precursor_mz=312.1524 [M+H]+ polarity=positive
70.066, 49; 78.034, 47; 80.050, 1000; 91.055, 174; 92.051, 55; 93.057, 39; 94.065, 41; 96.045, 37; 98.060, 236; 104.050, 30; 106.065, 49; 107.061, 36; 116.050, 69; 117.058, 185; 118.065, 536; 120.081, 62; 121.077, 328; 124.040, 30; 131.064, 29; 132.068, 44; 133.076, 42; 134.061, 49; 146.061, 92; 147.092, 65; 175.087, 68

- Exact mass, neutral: 311.1445
- Which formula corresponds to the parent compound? C15H19F2N3O2
- Give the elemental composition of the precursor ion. C15H20F2N3O2+
- Identify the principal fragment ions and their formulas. 146.061 C9H8NO+; 118.065 C8H8N+; 117.058 C8H7N+; 98.060 C5H8NO+; 80.050 C5H6N+
- Proposed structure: CN1C(=O)CC(C(=O)NCCC(C)(F)F)C1c1cccnc1
- Instrument: Bruker timsTOF Pro 2
- Collision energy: 60 eV
- CCS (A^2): 177.5
